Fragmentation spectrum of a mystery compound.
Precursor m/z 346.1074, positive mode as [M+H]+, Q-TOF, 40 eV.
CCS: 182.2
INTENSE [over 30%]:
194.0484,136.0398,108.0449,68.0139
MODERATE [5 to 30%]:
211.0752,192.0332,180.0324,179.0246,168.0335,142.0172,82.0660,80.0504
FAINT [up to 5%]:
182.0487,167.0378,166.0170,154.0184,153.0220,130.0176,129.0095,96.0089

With [M+H]+ as the ion type, we get M = 346.1074 - 1.0073 = 345.1001.
Elemental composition C16H16ClN5O2 (+2.5 ppm, RDBE 11), picked from 79 formulas within 10 ppm.
Breaking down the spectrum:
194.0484 C9H9ClN3+, loss of C7H8N2O2
180.0324 C8H7ClN3+, loss of C8H10N2O2
168.0335 C7H7ClN3+, loss of C9H10N2O2
142.0172 C5H5ClN3+, loss of C11H12N2O2
136.0398 C7H6NO2+, loss of C9H11ClN4
108.0449 C6H6NO+, loss of C10H11ClN4O
82.0660 C5H8N+, loss of C11H9ClN4O2
80.0504 C5H6N+, loss of C11H11ClN4O2
68.0139 C3H2NO+, loss of C13H15ClN4O
Fragment-to-structure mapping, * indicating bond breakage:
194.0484 *CC1CC(*)CN1c1ncc(Cl)cn1
180.0324 *C1CC(*)N(c2ncc(Cl)cn2)C1
142.0172 *CN(*)c1ncc(Cl)cn1
136.0398 *C(=O)c1conc1C1CC1
Record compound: (1S,4S)-2-(5-chloropyrimidin-2-yl)-5-(3-cyclopropyl-1,2-oxazole-4-carbonyl)-2,5-diazabicyclo[2.2.1]heptane [C16H16ClN5O2] C1C2CC(CN2c2ncc(Cl)cn2)N1C(=O)c1conc1C1CC1
